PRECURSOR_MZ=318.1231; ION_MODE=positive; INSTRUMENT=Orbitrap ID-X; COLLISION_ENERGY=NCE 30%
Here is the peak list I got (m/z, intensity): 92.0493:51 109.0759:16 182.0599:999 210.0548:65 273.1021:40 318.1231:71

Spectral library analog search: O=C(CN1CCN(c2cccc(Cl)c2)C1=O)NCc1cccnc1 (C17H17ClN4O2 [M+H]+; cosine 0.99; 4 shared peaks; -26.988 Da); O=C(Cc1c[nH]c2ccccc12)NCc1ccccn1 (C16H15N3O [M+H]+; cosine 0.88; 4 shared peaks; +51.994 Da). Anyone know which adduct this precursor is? [M+H]+. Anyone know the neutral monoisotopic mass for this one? 317.1164. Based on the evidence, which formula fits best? C19H15N3O2. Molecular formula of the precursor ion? C19H16N3O2+. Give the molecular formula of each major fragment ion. 273.1021 C18H13N2O+; 210.0548 C13H8NO2+; 182.0599 C12H8NO+; 92.0493 C6H6N+. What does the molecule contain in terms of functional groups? amide; lactam; benzene ring; pyridine. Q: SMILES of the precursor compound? c1ccncc1CNC(=O)CN1C(=O)c2cccc3cccc1c23. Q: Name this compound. 2-(2-oxobenzo[cd]indol-1(2H)-yl)-N-(3-pyridinylmethyl)acetamide.
